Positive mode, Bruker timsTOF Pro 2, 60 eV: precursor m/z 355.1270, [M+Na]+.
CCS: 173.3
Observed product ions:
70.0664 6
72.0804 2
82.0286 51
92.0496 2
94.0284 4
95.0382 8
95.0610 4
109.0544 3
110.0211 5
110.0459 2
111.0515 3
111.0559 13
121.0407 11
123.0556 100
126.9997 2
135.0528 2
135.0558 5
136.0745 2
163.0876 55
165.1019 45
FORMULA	C17H20N2O5
GROUPS	ester, amide, methoxy, benzene ring
SMILES	COC(=O)c1cc(CNC(=O)Cc2c(C)noc2C)ccc1OC
